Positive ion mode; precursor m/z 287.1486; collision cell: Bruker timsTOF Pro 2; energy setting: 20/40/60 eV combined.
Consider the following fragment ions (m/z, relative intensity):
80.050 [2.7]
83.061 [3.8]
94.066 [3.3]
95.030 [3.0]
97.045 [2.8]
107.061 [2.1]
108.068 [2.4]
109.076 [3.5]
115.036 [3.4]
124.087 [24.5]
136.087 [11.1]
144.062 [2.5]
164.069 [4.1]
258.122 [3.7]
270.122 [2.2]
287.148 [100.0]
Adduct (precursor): [M+H]+. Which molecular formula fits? C13H17F3N4. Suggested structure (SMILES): Cc1cc(NCC23CNCC2(C(F)(F)F)C3)nc(C)n1.
